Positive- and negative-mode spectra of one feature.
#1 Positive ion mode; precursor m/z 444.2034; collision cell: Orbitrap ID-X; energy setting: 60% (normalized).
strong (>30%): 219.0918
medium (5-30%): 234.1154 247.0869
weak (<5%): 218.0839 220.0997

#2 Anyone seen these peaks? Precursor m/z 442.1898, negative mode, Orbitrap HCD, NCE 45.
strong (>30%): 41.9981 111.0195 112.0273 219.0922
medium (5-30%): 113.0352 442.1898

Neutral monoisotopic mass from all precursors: 443.1961 from 444.2034 as [M+H]+, 443.1971 from 442.1898 as [M-H]-.
Formula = C25H25N5O3
Fragments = from the [M-H]- precursor, 219.0922 C15H11N2-; 113.0352 C4H5N2O2-; 111.0195 C4H3N2O2-; 41.9981 CNO-
Smiles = c1(C)ccc2nc(-c3cccnc3)cc(C(=O)N3CCCC3CC3(C)NC(=O)NC3=O)c2c1
